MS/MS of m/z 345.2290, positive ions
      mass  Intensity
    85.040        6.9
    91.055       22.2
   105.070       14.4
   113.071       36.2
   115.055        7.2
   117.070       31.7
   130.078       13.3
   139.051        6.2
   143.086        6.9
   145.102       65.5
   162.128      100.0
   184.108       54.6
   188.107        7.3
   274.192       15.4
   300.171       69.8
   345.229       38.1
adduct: [M+H]+
formula: C19H28N4O2
fragments: 300.171 C17H22N3O2+, 184.108 C8H14N3O2+, 162.128 C11H16N+, 145.102 C11H13+, 113.071 C5H9N2O+
smiles: CCNC(=O)N1CCC(NC(=O)N2Cc3ccccc3C(C)(C)C2)C1
instrument: Bruker timsTOF Pro 2
collision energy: stepped 20/40/60 eV
ccs: 188.5
